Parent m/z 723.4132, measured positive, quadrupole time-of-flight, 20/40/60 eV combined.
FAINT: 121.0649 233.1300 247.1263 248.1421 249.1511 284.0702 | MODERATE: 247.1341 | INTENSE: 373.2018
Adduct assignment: [2M+Na]+
Give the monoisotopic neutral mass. 350.2118
Give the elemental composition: C18H27FN4O2
Give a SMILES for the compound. CN(CC1CC(F)CN1Cc1cncnc1)C(=O)C1(O)CCCCC1
